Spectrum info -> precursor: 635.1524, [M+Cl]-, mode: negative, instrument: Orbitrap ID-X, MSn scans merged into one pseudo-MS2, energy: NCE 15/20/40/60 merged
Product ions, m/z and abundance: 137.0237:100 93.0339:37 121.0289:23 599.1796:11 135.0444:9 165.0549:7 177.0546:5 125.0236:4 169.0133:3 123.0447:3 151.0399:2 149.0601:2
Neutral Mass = 600.1843
Candidate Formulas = C21H38ClFO16 (-0.4 ppm), C18H30ClFN10O10 (+1.8 ppm), C30H32O13 (-2.2 ppm), C24H34Cl2N8O4S (+4.9 ppm); 424 CHNOPSFCl formulas within 5 ppm
Formula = C30H32O13
Name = Benzoyloxypaeoniflorin
Smiles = CC12CC3(O)OC(O1)C1(COC(=O)c4ccc(O)cc4)C3CC21OC1OC(COC(=O)c2ccccc2)C(O)C(O)C1O
